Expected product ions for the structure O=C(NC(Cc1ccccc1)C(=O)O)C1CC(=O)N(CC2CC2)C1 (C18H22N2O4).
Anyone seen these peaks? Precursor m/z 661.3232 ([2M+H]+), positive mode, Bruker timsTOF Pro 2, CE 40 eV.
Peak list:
small peaks [≤ 5 %] | 84.081 [C5H10N+] 120.081 [C8H10N+] 248.092 [C13H14NO4+]
mid-size peaks [5–30 %] | 231.114 [C13H15N2O2+] 277.118 [C14H17N2O4+] 285.161 [C17H21N2O2+] 289.119 [C15H17N2O4+]
big peaks [> 30 %] | 331.166 [C18H23N2O4+]
Ion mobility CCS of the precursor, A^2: 243.0
